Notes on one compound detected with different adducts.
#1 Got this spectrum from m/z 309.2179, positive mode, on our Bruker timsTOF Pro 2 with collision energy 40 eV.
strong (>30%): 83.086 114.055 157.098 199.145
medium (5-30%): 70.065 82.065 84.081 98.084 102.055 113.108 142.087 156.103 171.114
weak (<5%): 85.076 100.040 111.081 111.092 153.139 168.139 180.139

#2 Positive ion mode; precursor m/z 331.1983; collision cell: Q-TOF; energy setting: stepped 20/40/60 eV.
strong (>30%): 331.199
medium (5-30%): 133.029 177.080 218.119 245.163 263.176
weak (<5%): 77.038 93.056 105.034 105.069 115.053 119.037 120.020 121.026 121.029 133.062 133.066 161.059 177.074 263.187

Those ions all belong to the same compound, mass 308.2106 from 309.2179 as [M+H]+; 308.2091 from 331.1983 as [M+Na]+.
Q: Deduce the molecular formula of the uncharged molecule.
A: C17H28N2O3
Q: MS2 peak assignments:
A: from the [M+Na]+ precursor, 263.176 C15H23N2O2+; 245.163 C13H22N2NaO+; 218.119 C13H16NO2+; 177.080 C10H11NO2+; 133.066 C9H9O+
Q: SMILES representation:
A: CC1CC(N2CCCN(C(=O)CC3CCCC3)CC2)C(=O)O1
